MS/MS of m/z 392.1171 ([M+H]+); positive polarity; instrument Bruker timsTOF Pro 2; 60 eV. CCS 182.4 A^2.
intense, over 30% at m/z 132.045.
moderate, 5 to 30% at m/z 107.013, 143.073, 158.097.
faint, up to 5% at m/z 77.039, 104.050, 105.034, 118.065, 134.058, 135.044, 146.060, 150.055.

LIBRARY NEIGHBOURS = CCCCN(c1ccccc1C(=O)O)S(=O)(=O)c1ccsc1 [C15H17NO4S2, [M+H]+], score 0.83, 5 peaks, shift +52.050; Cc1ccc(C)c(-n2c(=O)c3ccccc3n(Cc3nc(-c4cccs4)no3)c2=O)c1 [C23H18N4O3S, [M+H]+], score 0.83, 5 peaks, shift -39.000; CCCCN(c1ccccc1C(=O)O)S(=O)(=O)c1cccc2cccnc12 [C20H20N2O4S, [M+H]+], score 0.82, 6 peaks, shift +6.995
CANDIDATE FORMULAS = C10H21ClF2N7O3P (-0.5 ppm), C19H21NO6S (+2.2 ppm), C15H12F3N9O (-4.8 ppm), C15H22F5NOS2 (+9.0 ppm); 137 CHNOPSFCl formulas within 10 ppm
FORMULA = C19H21NO6S
PRECURSOR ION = C19H22NO6S+
FRAGMENTS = 158.097 C11H12N+, 132.045 C8H6NO+, 107.013 C6H3O2+
SMILES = CCCCN(c1ccccc1C(=O)O)S(=O)(=O)c1ccc2c(c1)OCCO2
